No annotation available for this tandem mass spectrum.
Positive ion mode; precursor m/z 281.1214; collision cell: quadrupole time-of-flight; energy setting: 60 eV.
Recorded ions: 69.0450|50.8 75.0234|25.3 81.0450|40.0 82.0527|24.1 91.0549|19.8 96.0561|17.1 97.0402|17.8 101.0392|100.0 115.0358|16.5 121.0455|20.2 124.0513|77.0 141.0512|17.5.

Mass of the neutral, [M+H]+ basis: 281.1214 - 1.0073 = 280.1141 Da
Filtering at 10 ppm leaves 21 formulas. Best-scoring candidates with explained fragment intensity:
C15H18ClFN2 -0.5 ppm, 66%
C13H14F2N4O +2.0 ppm, 100%
C10H15F3N4O2 -2.1 ppm, 66%
C13H17FN4S -6.0 ppm, 70%
C16H13FN4 +6.1 ppm, 70%
Fragment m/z 124.0513 (C5H6N3O+) is derivable from C13H14F2N4O only; C16H13FN4 lacks the atoms for it.
Selected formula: C13H14F2N4O (error +2.0 ppm, RDBE 8).
Diagnostic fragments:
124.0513 C5H6N3O+, loss of C8H9F2N
82.0527 C4H6N2+, loss of C9H9F2N2O
81.0450 C4H5N2+, loss of C9H10F2N2O
75.0234 C6H3+, loss of C7H12F2N4O
69.0450 C3H5N2+, loss of C10H10F2N2O
Assigned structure CC(NC(=O)Nc1cnn(C)c1)c1ccc(F)c(F)c1; molecular formula C13H14F2N4O.
